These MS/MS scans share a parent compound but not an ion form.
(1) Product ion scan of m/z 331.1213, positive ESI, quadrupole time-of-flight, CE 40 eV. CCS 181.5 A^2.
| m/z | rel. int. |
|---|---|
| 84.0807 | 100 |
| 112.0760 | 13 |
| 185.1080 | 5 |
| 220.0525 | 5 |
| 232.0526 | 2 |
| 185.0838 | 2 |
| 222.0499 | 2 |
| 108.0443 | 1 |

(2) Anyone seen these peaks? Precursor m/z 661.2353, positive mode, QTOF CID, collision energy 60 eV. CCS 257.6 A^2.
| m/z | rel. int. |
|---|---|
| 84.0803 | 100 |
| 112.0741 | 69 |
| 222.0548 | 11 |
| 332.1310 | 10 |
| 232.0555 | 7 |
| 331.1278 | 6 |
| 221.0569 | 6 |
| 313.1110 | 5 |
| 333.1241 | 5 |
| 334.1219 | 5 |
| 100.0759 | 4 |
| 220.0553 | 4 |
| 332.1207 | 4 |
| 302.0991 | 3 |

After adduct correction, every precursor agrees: 330.1140 from 331.1213 as [M+H]+; 330.1140 from 661.2353 as [2M+H]+.
Formula: C18H19ClN2O2
Fragments: from the [2M+H]+ precursor, 313.1110 C18H18ClN2O+; 222.0548 C14H8NO2+; 112.0741 C6H10NO+; 100.0759 C5H10NO+; 84.0803 C5H10N+
Smiles: O=C(Nc1ccccc1Oc1ccccc1Cl)C1CCCNC1
Name: N-[2-(2-chlorophenoxy)phenyl]piperidine-3-carboxamide
